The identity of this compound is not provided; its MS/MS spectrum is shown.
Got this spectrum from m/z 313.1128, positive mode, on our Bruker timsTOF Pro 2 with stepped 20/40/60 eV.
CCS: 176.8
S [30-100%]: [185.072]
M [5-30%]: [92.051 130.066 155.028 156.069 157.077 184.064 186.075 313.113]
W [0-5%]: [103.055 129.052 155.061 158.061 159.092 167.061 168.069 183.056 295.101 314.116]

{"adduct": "[M+H]+", "neutral_mass": "312.1045", "precursor_ion": "C16H17N4OS+", "fragments": "185.072 C11H9N2O+; 184.064 C11H8N2O+; 157.077 C10H9N2+; 155.028 C6H7N2OS+; 92.051 C6H6N+", "formula": "C16H16N4OS", "groups": "amide, pyridine, thiazole", "smiles": "CCc1cnc(NC(=O)c2cccn2Cc2ccncc2)s1", "name": "N-(5-ethyl-1,3-thiazol-2-yl)-1-[(pyridin-4-yl)methyl]-1H-pyrrole-2-carboxamide"}
